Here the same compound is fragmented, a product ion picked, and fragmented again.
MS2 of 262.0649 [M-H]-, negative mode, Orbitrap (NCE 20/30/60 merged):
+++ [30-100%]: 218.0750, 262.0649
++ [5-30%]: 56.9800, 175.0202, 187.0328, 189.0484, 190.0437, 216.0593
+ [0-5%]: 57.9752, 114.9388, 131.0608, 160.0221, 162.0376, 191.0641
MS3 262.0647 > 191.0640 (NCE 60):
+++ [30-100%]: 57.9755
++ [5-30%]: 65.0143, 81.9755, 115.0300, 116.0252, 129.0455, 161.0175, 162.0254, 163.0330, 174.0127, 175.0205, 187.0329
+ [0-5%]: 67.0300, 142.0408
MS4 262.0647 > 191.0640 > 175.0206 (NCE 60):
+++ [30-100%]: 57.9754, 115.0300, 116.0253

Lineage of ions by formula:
C12H12N3O2S- -(C2HNO2)-> C10H11N2S-
FORMULA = C12H13N3O2S
SMILES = O=C(O)CNc1ncnc2sc3c(c12)CCCC3
